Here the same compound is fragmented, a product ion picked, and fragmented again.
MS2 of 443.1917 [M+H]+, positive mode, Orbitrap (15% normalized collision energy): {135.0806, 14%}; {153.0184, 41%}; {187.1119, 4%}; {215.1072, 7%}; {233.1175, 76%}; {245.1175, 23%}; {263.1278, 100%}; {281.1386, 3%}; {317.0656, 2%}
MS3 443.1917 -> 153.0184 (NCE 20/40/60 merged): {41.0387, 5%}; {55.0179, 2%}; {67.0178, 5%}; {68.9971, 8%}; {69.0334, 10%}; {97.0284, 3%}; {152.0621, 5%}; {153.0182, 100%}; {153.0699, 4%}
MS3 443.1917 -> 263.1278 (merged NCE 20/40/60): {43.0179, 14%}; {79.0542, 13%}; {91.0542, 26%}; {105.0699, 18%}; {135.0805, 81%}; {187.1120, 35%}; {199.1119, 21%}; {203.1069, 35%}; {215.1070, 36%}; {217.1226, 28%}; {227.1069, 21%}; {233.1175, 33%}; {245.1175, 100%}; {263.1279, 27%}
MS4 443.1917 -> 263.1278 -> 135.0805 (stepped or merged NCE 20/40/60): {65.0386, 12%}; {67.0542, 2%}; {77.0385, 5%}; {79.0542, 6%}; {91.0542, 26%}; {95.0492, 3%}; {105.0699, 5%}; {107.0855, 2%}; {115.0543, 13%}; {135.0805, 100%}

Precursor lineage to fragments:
C21H31O10+ -(C6H12O6)-> C15H19O4+ -(C6H8O3)-> C9H11O+
Question: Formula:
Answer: C21H30O10
Question: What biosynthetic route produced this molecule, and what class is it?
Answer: Terpenoids > Apocarotenoids
Question: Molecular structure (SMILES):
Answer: CC(C=CC1(O)C(C)=CC(=O)CC1(C)COC1OC(CO)C(O)C(O)C1O)=CC(=O)O
